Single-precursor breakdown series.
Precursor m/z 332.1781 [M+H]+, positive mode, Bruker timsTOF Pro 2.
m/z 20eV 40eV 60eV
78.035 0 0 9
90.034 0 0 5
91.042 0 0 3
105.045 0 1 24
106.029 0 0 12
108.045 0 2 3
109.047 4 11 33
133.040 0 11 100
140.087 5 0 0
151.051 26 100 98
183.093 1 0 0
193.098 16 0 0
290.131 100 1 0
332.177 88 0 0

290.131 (C15H17FN3O2+) rules the low-energy spectrum, and 133.040 (C7H5N2O+) rules the high-energy one.
Question: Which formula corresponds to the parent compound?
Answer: C18H22FN3O2
Question: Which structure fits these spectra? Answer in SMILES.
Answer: c1(CN(C)C(=O)NCc2ccc(OCCC)nc2)ccc(F)cc1
